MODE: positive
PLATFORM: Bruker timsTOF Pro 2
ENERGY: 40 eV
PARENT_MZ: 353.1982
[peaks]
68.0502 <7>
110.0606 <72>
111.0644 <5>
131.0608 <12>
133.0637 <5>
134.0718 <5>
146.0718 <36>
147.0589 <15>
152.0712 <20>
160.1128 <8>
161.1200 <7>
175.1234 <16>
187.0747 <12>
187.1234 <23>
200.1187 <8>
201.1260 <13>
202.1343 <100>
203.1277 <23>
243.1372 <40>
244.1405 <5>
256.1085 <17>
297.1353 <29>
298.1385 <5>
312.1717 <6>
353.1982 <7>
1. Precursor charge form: [M+H]+
2. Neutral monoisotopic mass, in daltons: 352.1899
3. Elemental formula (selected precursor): C20H25N4O2+
4. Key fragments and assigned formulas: 297.1353 C16H17N4O2+; 256.1085 C14H14N3O2+; 202.1343 C12H16N3+; 146.0718 C8H8N3+; 110.0606 C6H8NO+
5. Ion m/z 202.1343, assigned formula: C12H16N3+
6. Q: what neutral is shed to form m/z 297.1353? C4H8
7. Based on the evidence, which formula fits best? C20H24N4O2
8. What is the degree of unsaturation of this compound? 11
9. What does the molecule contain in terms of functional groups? aniline nitrogen, benzene ring, piperidine
10. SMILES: C(Cc1c(C)noc1C)c1nc(-c2ccc(N3CCCCC3)cc2)no1
